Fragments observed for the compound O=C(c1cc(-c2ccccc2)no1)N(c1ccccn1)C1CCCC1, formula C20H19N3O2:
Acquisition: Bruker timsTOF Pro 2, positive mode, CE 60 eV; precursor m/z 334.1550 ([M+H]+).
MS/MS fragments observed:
78.035 -- 100 (C5H4N+), 121.040 -- 78 (C6H5N2O+), 77.040 -- 66 (C6H5+), 144.045 -- 47 (C9H6NO+), 116.050 -- 41 (C8H6N+), 95.061 -- 14 (C5H7N2+), 89.039 -- 10, 91.055 -- 8
